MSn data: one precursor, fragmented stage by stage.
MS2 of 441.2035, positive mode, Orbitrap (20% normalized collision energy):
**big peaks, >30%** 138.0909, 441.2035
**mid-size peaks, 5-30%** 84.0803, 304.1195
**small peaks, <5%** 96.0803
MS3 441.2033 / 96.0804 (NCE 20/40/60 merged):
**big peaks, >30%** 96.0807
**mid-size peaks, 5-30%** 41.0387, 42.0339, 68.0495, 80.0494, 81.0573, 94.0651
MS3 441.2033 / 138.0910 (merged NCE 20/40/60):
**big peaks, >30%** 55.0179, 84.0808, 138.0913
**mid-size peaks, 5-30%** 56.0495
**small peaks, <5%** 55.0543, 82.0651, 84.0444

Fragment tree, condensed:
C25H25N6O2+, minus C19H15N5O2 gives C6H10N+
C25H25N6O2+, minus C17H13N5O gives C8H12NO+
- What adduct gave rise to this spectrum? [M+H]+
- Empirical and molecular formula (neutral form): C25H24N6O2
- Can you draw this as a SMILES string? C=CC(=O)N1CCCC(n2nc(-c3ccc(Oc4ccccc4)cc3)c3c(N)ncnc32)C1
- Exam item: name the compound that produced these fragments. Ibrutinib
